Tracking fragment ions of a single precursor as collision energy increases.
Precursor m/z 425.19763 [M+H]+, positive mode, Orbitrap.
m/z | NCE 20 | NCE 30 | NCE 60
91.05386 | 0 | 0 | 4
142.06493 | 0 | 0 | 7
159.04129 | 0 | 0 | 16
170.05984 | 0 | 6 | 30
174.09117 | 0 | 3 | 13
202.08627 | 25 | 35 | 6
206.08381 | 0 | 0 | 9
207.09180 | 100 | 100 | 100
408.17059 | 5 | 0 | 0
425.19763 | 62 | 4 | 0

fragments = 207.09180 C14H11N2+; 202.08627 C12H12NO2+; 174.09117 C11H12NO+; 170.05984 C11H8NO+
formula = C26H24N4O2
smiles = COCCn1c(C(=O)NC(c2ccccc2)c2nc3ccccc3[nH]2)cc2ccccc21
